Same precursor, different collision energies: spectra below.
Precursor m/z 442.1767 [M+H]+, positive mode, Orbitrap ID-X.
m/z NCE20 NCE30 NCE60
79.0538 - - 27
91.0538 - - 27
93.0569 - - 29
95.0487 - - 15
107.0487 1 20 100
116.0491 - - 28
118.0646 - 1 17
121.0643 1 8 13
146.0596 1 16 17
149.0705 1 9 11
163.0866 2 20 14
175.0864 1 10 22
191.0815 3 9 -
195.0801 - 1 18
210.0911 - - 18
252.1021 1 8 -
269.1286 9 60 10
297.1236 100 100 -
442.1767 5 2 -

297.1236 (C17H17N2O3+) is most intense at low collision energy but is overtaken by 107.0487 (C7H7O+) at high collision energy.
Can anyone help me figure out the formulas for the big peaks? 297.1236 C17H17N2O3+, 269.1286 C16H17N2O2+, 175.0864 C10H11N2O+, 163.0866 C9H11N2O+, 149.0705 C8H9N2O+, 146.0596 C9H8NO+, 121.0643 C8H9O+, 118.0646 C8H8N+
Molecular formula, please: C26H23N3O4
Assigned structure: COc1ccc(C=NNC(=O)COc2ccccc2)cc1COc1cccc2cccnc12
